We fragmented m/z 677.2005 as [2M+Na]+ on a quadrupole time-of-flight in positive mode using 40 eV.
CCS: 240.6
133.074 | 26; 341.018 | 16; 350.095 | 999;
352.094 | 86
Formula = C14H18FN3O3S
Precursor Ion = C28H36F2N6NaO6S2+
Fragments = 350.095 C14H18FN3NaO3S+
Smiles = COc1cc(F)ccc1N(C)S(=O)(=O)c1cn(C(C)C)cn1
Name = N-(4-fluoro-2-methoxyphenyl)-N-methyl-1-(propan-2-yl)-1H-imidazole-4-sulfonamide
